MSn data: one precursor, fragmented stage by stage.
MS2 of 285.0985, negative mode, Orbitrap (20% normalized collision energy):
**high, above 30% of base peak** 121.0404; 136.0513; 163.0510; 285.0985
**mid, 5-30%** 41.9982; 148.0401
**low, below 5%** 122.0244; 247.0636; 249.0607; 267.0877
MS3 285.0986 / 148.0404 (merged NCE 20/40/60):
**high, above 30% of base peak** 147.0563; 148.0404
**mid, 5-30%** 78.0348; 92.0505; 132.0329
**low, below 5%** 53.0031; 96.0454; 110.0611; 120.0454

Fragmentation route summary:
C14H13N4O3-, minus C6H7N3O gives C8H6NO2-
State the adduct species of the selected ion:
[M-H]-
Best-fit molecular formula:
C14H14N4O3
Structure, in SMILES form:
Cc1ncc(CO)c(C=NNC(=O)c2ccncc2)c1O
Library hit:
Pyridoxal isonicotinoyl hydrazone
